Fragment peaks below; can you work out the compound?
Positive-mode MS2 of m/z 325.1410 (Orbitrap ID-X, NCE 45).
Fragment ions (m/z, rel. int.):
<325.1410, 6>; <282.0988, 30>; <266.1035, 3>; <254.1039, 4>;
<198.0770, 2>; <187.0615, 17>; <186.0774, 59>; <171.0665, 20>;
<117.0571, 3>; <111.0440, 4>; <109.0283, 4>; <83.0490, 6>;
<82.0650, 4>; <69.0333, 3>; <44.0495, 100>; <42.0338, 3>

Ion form [M+H]+; neutral M computed as 325.1410 - 1.0073 = 324.1337.
Candidates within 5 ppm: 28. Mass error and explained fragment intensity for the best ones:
C8H18ClFN10O -0.1 ppm, 99%
C16H16N6O2 +0.8 ppm, 100%
C12H21FN2O7 +1.4 ppm, 97%
Fragment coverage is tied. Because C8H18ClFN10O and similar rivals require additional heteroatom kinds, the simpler C16H16N6O2 is chosen (+0.8 ppm; RDBE 12).
Major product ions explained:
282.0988 C14H12N5O2+, loss of C2H5N
254.1039 C13H12N5O+, loss of C3H5NO
186.0774 C9H8N5+, loss of C7H9NO2
83.0490 C5H7O+, loss of C11H10N6O
44.0495 C2H6N+, loss of C14H11N5O2
Likely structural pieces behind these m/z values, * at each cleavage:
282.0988 *C1COCC1(*)c1nc(-c2ccnc(-n3cccn3)c2)no1
Result: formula C16H16N6O2, SMILES c1cnn(-c2cc(-c3noc(C45CNCC4COC5)n3)ccn2)c1
